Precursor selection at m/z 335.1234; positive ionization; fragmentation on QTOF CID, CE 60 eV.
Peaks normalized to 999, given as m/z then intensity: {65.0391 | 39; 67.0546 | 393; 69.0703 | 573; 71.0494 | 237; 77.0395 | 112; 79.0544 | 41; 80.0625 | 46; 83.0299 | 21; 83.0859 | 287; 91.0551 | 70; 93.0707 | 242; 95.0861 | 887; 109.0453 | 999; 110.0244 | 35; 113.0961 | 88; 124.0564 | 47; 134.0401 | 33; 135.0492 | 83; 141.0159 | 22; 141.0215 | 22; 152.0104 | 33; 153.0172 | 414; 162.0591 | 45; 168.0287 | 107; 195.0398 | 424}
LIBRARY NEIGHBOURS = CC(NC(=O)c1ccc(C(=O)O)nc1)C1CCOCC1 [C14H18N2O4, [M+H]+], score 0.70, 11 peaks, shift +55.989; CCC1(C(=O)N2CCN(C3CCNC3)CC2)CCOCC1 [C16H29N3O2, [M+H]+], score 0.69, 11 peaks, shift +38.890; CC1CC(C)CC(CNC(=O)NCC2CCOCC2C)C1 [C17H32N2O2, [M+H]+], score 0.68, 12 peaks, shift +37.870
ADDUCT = [M+H]+
CANDIDATE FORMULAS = C17H19FN2O2S (+3.0 ppm), C17H14N6O2 (-5.1 ppm), C11H22Cl2F2N4O (+6.7 ppm), C18H20FO3P (+8.1 ppm); 76 CHNOPSFCl formulas within 10 ppm
FORMULA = C17H19FN2O2S
FRAGMENTS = 195.0398 C9H8FN2S+; 109.0453 C7H6F+; 95.0861 C7H11+; 69.0703 C5H9+; 67.0546 C5H7+
SMILES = CCC1(C(=O)Nc2ncc(-c3cccc(F)c3)s2)CCOCC1
